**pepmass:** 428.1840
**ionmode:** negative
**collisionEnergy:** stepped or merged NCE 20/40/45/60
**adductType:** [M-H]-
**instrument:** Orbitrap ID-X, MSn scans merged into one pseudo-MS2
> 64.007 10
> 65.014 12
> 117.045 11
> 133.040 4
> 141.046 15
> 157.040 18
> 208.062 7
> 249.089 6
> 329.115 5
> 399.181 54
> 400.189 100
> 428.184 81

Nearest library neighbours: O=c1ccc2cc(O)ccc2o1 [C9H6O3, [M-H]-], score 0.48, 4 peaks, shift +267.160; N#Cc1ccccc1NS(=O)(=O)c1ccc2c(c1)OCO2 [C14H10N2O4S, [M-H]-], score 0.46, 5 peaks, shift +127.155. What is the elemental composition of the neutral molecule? C23H23N7O2. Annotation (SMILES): CN1CCN(c2nc(Nc3ccc4c(c3)OCO4)c3cnn(-c4ccccc4)c3n2)CC1.
